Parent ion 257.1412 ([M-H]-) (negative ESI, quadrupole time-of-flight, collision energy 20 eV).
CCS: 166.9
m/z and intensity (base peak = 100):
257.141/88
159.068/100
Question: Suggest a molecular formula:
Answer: C14H18N4O
Question: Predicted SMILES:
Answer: CC(C)CCC(=O)Nc1cc(-c2ccncc2)n[nH]1
Question: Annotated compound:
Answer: 4-methyl-N-[3-(pyridin-4-yl)-1H-pyrazol-5-yl]pentanamide
